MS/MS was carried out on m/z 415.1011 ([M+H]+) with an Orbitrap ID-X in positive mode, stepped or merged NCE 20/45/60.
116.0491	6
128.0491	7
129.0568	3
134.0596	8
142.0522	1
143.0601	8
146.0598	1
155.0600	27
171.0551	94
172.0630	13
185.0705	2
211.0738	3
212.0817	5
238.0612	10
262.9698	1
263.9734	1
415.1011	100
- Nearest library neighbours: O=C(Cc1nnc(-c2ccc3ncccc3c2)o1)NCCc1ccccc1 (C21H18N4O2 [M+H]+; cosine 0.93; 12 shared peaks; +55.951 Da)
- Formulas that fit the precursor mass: C20H13F3N4O3 (-0.4 ppm), C10H24Cl2N4O9 (+4.3 ppm), C11H21F3N2O9S (+4.4 ppm), C18H13ClF2N8 (+4.5 ppm); 128 CHNOPSFCl formulas within 5 ppm
- From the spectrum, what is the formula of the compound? C20H13F3N4O3
- From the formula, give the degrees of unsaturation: 15
- Can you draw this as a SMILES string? O=C(Cc1nnc(-c2ccc3ncccc3c2)o1)Nc1ccc(OC(F)(F)F)cc1
